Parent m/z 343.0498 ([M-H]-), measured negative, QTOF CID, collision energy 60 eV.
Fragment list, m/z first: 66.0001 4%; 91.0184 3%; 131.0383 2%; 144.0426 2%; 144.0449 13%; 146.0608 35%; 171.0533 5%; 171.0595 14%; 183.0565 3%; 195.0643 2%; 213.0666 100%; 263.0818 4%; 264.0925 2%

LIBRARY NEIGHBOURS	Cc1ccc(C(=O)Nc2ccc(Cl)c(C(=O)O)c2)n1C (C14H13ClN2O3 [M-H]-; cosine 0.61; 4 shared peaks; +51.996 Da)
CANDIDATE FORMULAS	C17H13ClN2O4 (+2.0 ppm), C15H9F5N2O2 (-3.9 ppm), C11H13F4N2O4P (+6.3 ppm), C11H19F2N2O2PS2 (-6.6 ppm), C22H13ClO2 (-9.7 ppm); 121 CHNOPSFCl formulas within 10 ppm
FORMULA	C17H13ClN2O4
PRECURSOR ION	C17H12ClN2O4-
SMILES	O=C1CCc2cc(C(=O)Nc3ccc(Cl)c(C(=O)O)c3)ccc2N1
